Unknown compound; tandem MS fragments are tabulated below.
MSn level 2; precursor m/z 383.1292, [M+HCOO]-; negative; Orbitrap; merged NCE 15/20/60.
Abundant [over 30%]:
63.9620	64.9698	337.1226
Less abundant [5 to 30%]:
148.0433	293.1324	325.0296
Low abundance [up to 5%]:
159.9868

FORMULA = C16H22N2O4S
SMILES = O=C(O)C1CCCN(S(=O)(=O)N(Cc2ccccc2)C2CC2)C1
